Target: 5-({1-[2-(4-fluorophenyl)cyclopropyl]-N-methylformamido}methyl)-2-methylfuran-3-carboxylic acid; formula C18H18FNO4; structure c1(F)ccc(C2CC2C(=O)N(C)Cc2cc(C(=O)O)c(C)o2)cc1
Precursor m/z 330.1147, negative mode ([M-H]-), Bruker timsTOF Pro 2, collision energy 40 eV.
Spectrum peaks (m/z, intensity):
ABUNDANT [over 30%]: 124.0762 [C7H10NO-] / 135.0611 [C9H8F-] / 192.0829 [C11H11FNO-] / 216.0477
LESS ABUNDANT [5 to 30%]: 148.0398 [C8H6NO2-] / 190.0431 / 217.0489 [C12H9O4-] / 220.0753 / 232.0740 / 286.1268
CCS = 259.3
